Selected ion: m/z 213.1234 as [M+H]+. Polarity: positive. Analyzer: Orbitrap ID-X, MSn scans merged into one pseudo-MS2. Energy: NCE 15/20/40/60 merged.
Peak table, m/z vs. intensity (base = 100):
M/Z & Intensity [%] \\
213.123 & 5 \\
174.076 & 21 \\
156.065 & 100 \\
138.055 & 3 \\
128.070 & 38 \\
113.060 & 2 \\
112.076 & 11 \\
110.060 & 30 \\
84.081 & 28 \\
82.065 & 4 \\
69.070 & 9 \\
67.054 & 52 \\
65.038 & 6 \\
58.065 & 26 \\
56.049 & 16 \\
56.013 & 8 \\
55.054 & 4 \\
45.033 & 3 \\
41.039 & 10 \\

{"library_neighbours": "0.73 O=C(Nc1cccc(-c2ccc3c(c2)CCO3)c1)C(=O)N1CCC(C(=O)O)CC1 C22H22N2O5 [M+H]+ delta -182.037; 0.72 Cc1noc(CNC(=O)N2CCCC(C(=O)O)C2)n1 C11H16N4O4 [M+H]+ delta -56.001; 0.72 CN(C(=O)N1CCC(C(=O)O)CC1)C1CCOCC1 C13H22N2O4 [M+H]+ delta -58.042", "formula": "C10H16N2O3", "precursor_ion": "C10H17N2O3+", "diagnostic_ions": "84.081 = tetrahydropyridinium (piperidine type)", "smiles": "N1(C(=O)NC2CC2)CCC(C(=O)O)CC1"}
